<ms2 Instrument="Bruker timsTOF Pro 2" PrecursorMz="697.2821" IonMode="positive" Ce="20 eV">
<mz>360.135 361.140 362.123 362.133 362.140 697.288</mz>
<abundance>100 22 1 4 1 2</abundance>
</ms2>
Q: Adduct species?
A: [2M+Na]+
Q: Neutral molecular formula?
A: C16H23N3O3S
Q: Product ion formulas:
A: 360.135 C16H23N3NaO3S+
